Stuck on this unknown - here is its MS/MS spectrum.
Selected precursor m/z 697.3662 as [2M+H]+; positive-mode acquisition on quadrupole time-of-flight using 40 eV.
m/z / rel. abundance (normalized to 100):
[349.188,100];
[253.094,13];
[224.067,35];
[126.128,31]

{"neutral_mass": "348.1798", "fragments": "253.094 C10H13N4O4+, 126.128 C8H16N+", "formula": "C17H24N4O4", "name": "2-{3-[1-(4-methylcyclohexyl)-5-oxopyrrolidine-3-amido]-1H-pyrazol-1-yl}acetic acid", "smiles": "CC1CCC(N2CC(C(=O)Nc3ccn(CC(=O)O)n3)CC2=O)CC1"}
